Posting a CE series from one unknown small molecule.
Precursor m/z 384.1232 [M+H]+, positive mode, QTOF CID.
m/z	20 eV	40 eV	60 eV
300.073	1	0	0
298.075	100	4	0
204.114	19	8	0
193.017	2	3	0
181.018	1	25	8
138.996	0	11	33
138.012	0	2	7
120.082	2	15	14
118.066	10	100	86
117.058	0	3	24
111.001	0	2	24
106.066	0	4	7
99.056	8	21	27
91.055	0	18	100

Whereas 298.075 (C16H13ClN3O+) is the most intense fragment under gentle conditions, 91.055 (C7H7+) prevails under harsh ones.
fragments: 298.075 C16H13ClN3O+; 204.114 C11H14N3O+; 181.018 C8H6ClN2O+; 120.082 C8H10N+; 118.066 C8H8N+; 117.058 C8H7N+; 111.001 C6H4Cl+; 99.056 C4H7N2O+
formula: C19H18ClN5O2
name: 1-{[2-({[5-(4-chlorophenyl)-1,3,4-oxadiazol-2-yl]methyl}amino)phenyl]methyl}imidazolidin-2-one
smiles: O=C1NCCN1Cc1ccccc1NCc1nnc(-c2ccc(Cl)cc2)o1
